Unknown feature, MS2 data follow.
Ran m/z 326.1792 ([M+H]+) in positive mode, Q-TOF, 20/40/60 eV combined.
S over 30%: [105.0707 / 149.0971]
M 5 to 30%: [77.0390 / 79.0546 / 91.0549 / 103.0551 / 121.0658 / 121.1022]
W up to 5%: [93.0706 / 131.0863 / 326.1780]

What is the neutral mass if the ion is [M+H]+? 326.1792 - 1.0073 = 325.1719 Da.
Formula: C17H27NO3S, +2.3 ppm, RDBE 5 (one of 25 candidates at 10 ppm).
Taking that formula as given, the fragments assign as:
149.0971 C10H13O+, loss of C7H15NO2S
121.0658 C8H9O+, loss of C9H19NO2S
105.0707 C8H9+, loss of C9H19NO3S
79.0546 C6H7+, loss of C11H21NO3S
77.0390 C6H5+, loss of C11H23NO3S; phenyl
Q: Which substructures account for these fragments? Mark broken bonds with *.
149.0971 *Cc1ccc(C)cc1OCC
105.0707 *Cc1ccc(C)cc1*
79.0546 *C1CCCCC1*
The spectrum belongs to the C17H27NO3S compound c1(CNC2CCCCC2S(C)(=O)=O)ccc(C)cc1OCC.
